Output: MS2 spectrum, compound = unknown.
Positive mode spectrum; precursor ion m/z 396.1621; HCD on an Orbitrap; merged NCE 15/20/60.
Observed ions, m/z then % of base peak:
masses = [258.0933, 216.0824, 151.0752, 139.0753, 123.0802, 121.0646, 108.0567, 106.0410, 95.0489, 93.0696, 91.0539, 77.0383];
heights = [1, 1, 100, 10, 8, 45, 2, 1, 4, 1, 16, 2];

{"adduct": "[M+H]+", "formula": "C23H22FNO4", "smiles": "COc1ccc(OC)c(CN(C(C)=O)c2cc(F)ccc2Oc2ccccc2)c1"}
